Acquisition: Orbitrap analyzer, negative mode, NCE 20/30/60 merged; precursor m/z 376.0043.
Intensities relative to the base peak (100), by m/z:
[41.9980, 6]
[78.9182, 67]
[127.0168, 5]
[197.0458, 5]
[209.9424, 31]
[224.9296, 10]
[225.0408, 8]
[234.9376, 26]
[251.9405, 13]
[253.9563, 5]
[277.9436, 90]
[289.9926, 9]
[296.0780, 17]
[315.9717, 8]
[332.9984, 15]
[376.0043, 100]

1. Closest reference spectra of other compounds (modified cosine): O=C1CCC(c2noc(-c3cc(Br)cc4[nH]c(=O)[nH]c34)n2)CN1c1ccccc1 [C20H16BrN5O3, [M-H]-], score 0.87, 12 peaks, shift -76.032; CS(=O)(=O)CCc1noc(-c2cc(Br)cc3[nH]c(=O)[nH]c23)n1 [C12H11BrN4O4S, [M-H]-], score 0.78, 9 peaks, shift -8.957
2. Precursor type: [M-H]-
3. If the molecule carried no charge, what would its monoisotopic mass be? 377.0124
4. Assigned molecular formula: C14H12BrN5O3
5. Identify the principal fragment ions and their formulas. 332.9984 C13H10BrN4O2-; 296.0780 C14H10N5O3-; 78.9182 Br-
6. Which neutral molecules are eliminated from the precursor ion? CHNO (isocyanic acid) to 332.9984; BrH (hydrogen bromide) to 296.0780
7. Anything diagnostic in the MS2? 78.9182 = bromide; 41.9980 = cyanate
8. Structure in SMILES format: O=C1CCC(c2noc(-c3cc(Br)cc4[nH]c(=O)[nH]c34)n2)CN1
